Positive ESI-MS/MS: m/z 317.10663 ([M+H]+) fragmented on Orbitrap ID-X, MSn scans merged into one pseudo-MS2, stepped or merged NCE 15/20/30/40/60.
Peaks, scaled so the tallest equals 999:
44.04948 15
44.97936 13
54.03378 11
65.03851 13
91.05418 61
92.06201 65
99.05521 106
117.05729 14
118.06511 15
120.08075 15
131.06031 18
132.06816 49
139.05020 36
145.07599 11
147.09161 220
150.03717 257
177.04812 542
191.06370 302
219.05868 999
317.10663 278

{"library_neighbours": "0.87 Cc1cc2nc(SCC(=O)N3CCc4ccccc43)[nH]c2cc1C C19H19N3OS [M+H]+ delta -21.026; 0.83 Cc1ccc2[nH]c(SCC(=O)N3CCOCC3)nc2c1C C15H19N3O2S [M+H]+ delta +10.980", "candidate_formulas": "C15H16N4O2S (-0.1 ppm), C23H12N2 (-2.2 ppm), C12H17FN4O3S (-3.8 ppm), C10H16F4N4OS (+4.0 ppm); 29 CHNOPSFCl formulas within 5 ppm", "formula": "C15H16N4O2S", "fragments": "219.05868 C11H11N2OS+, 191.06370 C10H11N2S+, 177.04812 C9H9N2S+, 147.09161 C9H11N2+, 99.05521 C4H7N2O+", "smiles": "Cc1cc(NC(=O)CSc2nc3cc(C)c(C)cc3[nH]2)no1"}
